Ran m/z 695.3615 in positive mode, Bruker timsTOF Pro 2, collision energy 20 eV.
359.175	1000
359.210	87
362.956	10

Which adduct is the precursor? [2M+Na]+
Best-fit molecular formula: C18H25FN2O3
